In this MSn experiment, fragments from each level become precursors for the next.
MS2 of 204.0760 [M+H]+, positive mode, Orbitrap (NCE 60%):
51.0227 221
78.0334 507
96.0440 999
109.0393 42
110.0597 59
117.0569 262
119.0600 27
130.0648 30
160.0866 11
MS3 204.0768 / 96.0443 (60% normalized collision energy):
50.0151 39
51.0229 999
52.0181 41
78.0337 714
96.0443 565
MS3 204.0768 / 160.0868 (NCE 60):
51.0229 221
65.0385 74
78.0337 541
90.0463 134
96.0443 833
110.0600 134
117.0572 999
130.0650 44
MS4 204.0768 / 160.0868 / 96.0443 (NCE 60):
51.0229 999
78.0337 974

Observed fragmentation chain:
C10H10N3O2+, minus CO2 gives C9H10N3+
1. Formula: C10H9N3O2
2. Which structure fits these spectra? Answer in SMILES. Cc1c(C(=O)O)cnn1-c1ccccn1
